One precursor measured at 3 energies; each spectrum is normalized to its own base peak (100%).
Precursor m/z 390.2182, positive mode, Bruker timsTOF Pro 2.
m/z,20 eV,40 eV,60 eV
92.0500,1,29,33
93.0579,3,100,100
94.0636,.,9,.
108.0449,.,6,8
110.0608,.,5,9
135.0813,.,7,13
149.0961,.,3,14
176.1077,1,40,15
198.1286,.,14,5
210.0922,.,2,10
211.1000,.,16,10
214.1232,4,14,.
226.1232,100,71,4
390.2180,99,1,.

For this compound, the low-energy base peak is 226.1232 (C15H16NO+) and the high-energy base peak is 93.0579 (C6H7N+).
Adduct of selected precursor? [M+H]+. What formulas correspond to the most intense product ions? 226.1232 C15H16NO+; 214.1232 C14H16NO+; 211.1000 C14H13NO+; 210.0922 C14H12NO+; 198.1286 C14H16N+; 176.1077 C11H14NO+; 149.0961 C10H13O+; 135.0813 C9H11O+. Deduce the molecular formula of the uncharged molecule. C24H27N3O2. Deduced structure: Cc1cc(CNC2CCOC2c2cccnc2)cc(C)c1OCc1ccccn1.
